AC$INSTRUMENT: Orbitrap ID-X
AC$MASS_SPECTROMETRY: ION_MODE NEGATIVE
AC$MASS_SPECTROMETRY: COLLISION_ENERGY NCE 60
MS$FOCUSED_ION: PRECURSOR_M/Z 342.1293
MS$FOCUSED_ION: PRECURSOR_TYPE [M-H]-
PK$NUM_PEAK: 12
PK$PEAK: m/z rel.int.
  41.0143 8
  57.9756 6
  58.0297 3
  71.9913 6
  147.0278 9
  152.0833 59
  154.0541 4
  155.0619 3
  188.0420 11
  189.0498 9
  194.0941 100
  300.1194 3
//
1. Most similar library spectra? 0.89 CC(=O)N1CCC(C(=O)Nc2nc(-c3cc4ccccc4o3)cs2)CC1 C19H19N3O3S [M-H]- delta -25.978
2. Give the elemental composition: C18H21N3O2S
3. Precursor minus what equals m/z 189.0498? C8H11NO2
4. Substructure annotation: amide; benzene ring; piperidine; thiazole
5. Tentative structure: c1(-c2ccccc2C)csc(NC(=O)C2CCN(C(C)=O)CC2)n1
